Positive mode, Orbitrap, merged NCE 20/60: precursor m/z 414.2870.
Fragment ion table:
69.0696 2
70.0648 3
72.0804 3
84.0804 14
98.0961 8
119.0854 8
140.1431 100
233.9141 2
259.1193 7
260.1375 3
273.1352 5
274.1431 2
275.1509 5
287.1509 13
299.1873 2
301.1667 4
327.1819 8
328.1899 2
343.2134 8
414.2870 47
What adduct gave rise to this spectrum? [M+H]+
Candidate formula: C23H35N5O2
Key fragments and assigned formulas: 343.2134 C19H27N4O2+; 327.1819 C18H23N4O2+; 287.1509 C15H19N4O2+; 273.1352 C14H17N4O2+; 259.1193 C13H15N4O2+; 140.1431 C9H18N+; 98.0961 C6H12N+; 84.0804 C5H10N+
Substructure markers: 70.0648 = pyrrolinium (proline/pyrrolidine immonium)
Identify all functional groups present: methoxy; tertiary amine; benzene ring; pyrrolidine; pyrimidine
Annotation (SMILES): COc1cc2nc(N3CCCC3)nc(NCCCCCN3CCCC3)c2cc1OC
